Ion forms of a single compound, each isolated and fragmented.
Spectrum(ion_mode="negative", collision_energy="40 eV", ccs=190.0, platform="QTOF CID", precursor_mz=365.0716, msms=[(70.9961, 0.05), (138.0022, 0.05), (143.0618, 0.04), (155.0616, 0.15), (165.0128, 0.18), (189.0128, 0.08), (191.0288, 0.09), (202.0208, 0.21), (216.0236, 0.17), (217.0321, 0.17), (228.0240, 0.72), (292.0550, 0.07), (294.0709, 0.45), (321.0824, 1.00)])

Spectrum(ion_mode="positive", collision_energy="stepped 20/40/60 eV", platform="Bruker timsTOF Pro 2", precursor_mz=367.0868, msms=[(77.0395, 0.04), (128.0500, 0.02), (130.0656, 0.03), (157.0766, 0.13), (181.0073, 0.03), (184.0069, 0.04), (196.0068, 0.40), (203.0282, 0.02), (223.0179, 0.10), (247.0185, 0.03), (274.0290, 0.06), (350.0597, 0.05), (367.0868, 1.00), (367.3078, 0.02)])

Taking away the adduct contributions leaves 366.0789 from 365.0716 as [M-H]-; 366.0795 from 367.0868 as [M+H]+.
{"formula": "C18H14N4O3S", "fragments": "from the [M+H]+ precursor, 350.0597 C18H12N3O3S+; 274.0290 C12H8N3O3S+; 157.0766 C10H9N2+; 77.0395 C6H5+", "smiles": "Cc1c(C(=O)O)sc2nc(Cc3cnn(-c4ccccc4)c3)[nH]c(=O)c12"}
